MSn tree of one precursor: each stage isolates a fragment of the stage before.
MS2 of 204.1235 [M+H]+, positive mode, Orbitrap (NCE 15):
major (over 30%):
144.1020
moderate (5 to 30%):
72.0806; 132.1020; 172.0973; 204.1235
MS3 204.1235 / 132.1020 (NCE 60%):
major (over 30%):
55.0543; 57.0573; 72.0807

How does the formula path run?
C9H18NO4+, minus C3H4O2 gives C6H14NO2+
Provide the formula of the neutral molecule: C9H17NO4
Compound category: Organic acids and derivatives > Carboxylic acids and derivatives > Amino acids, peptides, and analogues
Structure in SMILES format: COC(=O)C(NC(=O)C(C)O)C(C)C
Putative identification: methyl 2-(2-hydroxypropanoylamino)-3-methylbutanoate
